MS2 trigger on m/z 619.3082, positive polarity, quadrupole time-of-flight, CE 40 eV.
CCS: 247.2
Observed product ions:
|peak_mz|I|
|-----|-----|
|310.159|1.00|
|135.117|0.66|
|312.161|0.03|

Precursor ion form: [2M+H]+. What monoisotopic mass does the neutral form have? 309.1511. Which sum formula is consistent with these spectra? C15H23N3O2S. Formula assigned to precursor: C30H47N6O4S2+. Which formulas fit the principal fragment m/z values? 135.117 C10H15+. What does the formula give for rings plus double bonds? 6. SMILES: Cc1nc(S(=O)(=O)NC23CC4CC(CC(C4)C2)C3)cn1C.
